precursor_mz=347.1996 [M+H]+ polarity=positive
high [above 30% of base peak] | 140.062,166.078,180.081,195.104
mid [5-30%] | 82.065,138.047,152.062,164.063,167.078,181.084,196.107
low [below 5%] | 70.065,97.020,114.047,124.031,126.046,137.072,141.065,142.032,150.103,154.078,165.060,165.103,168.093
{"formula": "C17H23FN6O", "fragments": "195.104 C9H12FN4+, 166.078 C8H9FN3+, 152.062 C7H7FN3+, 140.062 C6H7FN3+, 82.065 C5H8N+", "smiles": "Cn1nccc1C1OCCC1CN1CCN(c2ncc(F)cn2)CC1", "instrument": "Bruker timsTOF Pro 2", "collision_energy": "40 eV", "ccs": "179.1"}
